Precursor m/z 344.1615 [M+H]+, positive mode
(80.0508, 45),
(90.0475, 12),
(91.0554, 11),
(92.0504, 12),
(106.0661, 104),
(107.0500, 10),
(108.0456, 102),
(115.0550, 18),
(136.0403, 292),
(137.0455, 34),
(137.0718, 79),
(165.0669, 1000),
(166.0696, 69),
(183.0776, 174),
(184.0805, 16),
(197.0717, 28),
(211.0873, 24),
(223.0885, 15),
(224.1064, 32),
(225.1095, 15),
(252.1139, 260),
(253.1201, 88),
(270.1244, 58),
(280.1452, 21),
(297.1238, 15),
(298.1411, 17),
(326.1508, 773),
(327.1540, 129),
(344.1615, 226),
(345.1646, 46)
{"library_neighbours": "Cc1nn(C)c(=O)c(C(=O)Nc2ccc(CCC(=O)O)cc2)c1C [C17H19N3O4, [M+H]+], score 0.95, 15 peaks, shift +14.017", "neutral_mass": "343.1532", "formula": "C18H21N3O4", "fragments": "326.1508 C18H20N3O3+; 252.1139 C15H14N3O+; 165.0669 C8H9N2O2+; 136.0403 C7H6NO2+; 106.0661 C7H8N+", "neutral_losses": "H2O (water) to 326.1508", "smiles": "Cc1nn(C)c(=O)c(C(=O)Nc2ccc(CC(C)C(=O)O)cc2)c1C", "name": "2-methyl-3-[4-(2,5,6-trimethyl-3-oxo-2,3-dihydropyridazine-4-amido)phenyl]propanoic acid", "instrument": "Bruker timsTOF Pro 2", "collision_energy": "stepped 20/40/60 eV", "ccs": "182.1"}
